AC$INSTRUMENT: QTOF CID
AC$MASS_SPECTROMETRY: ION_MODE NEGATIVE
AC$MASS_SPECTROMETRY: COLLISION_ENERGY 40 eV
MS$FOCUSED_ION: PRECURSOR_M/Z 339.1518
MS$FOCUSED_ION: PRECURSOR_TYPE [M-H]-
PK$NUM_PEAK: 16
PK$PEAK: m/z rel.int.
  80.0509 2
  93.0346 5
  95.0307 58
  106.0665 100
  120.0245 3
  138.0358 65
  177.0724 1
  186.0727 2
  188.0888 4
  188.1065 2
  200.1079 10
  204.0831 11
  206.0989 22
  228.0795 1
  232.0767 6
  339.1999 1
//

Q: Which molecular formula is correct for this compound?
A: C20H21FN2O2
Q: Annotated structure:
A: Cc1cccc(NC(=O)C2CCN(C(=O)c3ccc(F)cc3)CC2)c1
Q: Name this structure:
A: 1-(4-fluorobenzoyl)-N-(3-methylphenyl)piperidine-4-carboxamide
